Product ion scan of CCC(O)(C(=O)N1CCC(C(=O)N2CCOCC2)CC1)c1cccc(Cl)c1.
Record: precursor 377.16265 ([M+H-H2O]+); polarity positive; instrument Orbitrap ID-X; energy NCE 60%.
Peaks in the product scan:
Peak	m/z (Th)	Relative intensity	Ion
1	82.06480	10	C5H8N+
2	84.08045	7	C5H10N+
3	112.07552	13	C6H10NO+
4	115.05405	62	C9H7+
5	116.06190	100	C9H8+
6	133.06483	9	C9H9O+
7	143.06030	7
8	151.03090	61	C9H8Cl+
